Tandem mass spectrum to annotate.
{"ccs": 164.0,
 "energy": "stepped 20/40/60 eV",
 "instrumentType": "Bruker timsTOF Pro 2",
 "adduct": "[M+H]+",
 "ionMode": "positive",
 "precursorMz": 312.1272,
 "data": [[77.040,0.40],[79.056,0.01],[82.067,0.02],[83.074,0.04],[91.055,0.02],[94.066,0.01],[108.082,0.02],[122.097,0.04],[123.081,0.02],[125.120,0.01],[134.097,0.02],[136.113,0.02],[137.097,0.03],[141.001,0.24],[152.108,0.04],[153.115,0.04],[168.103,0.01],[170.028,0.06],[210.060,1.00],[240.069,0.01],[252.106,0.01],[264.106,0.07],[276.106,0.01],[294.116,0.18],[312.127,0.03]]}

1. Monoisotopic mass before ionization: 311.1191
2. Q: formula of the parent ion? C15H22NO4S+
3. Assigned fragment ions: 294.116 C15H20NO3S+; 264.106 C14H18NO2S+; 210.060 C10H12NO2S+; 141.001 C6H5O2S+; 77.040 C6H5+
4. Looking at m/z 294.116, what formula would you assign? C15H20NO3S+
5. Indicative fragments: 77.040 = phenyl
6. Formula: C15H21NO4S
7. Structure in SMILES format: O=S(=O)(c1ccccc1)N1CCCC1C1COCCC1O
8. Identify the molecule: 3-[1-(benzenesulfonyl)pyrrolidin-2-yl]oxan-4-ol
